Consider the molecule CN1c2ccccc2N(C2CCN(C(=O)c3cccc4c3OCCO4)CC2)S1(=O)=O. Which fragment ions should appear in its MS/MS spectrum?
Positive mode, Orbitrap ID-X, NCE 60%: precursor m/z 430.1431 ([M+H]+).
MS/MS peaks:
intense (30-100%): [163.0386 [C9H7O3+]]
moderate (5-30%): [107.0124 [C6H3O2+]; 107.0487 [C7H7O+]; 119.0600 [C7H7N2+]; 159.0913 [C10H11N2+]]
faint (0-5%): [79.0538 [C6H7+]; 120.0678 [C7H8N2+]; 156.0804; 172.0992 [C11H12N2+]; 187.1227 [C12H15N2+]]
